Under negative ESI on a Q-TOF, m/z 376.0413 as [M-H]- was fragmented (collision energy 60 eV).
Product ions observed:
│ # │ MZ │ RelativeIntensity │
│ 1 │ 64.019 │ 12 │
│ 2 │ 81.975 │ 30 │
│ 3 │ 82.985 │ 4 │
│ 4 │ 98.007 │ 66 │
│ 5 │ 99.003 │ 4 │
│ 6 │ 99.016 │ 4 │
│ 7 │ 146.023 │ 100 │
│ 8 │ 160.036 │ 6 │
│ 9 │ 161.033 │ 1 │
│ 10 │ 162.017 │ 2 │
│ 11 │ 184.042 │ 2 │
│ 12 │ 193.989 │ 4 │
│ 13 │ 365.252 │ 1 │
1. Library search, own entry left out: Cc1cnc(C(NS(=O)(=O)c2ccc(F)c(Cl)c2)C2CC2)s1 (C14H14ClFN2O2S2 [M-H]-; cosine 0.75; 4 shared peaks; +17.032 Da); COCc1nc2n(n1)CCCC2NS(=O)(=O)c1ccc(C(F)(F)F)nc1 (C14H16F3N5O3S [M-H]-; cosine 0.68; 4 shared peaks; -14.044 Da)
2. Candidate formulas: C14H14F3N3O2S2 (+1.7 ppm), C9H16ClF4NO8 (-3.9 ppm), C10H14F3N3O7S (-5.0 ppm), C13H22Cl2FNO2S2 (+8.7 ppm); 162 CHNOPSFCl formulas within 10 ppm
3. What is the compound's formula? C14H14F3N3O2S2
4. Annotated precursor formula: C14H13F3N3O2S2-
5. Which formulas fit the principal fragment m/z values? 193.989 C6H3F3NOS-, 98.007 C4H4NS-, 81.975 C3NS-
6. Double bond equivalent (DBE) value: 8
7. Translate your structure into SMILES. Cc1cnc(C(NS(=O)(=O)c2ccc(C(F)(F)F)nc2)C2CC2)s1
